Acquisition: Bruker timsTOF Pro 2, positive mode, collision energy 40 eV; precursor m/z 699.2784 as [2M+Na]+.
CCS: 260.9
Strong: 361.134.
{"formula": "C17H20F2N2O3"}
